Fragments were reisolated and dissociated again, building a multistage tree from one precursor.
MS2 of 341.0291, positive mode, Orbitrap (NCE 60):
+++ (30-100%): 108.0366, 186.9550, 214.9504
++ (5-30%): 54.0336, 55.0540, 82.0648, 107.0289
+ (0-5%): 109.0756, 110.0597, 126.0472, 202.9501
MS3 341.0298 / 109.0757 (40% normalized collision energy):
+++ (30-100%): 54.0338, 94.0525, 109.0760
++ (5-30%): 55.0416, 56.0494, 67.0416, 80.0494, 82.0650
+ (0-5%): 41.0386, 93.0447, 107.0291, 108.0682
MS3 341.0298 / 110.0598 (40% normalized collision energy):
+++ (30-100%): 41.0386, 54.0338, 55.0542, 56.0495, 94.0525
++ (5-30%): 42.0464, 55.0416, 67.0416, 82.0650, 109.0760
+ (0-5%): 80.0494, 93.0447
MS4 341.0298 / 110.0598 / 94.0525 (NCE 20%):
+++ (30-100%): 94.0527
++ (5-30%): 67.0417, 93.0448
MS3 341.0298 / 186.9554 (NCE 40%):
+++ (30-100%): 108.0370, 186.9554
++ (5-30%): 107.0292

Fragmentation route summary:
C14H15BrFN2O2+, minus C8H6BrFO2 gives C6H9N2+
C14H15BrFN2O2+, minus C8H7BrFNO gives C6H8NO+
C14H15BrFN2O2+, minus C7H10N2O2 gives C7H5BrF+
In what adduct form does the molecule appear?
[M+H]+
What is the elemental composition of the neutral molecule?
C14H14BrFN2O2
Enter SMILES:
CCc1nc(CNC(=O)c2cc(F)cc(Br)c2C)co1
